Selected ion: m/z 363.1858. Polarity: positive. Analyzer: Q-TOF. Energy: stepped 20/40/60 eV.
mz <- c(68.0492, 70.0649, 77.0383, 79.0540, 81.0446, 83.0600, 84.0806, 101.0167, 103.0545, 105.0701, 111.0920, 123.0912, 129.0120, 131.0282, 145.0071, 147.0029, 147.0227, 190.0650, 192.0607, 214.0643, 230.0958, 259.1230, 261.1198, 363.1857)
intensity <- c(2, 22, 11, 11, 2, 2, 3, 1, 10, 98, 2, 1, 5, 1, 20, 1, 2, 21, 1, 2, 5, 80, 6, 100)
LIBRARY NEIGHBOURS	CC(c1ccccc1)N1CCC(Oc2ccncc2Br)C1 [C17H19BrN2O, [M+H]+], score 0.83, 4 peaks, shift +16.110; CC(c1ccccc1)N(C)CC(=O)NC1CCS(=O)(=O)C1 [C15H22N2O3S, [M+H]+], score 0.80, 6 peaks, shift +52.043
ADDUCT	[M+H]+
CANDIDATE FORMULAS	C18H32ClO3P (+2.1 ppm), C18H26N4O2S (+2.4 ppm), C12H28F2N4O4S (-3.9 ppm), C15H30N4O2S2 (-6.9 ppm); 59 CHNOPSFCl formulas within 10 ppm
FORMULA	C18H26N4O2S
PRECURSOR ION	C18H27N4O2S+
SMILES	CCN(C1CCN(C(C)c2ccccc2)C1)S(=O)(=O)c1cn(C)cn1
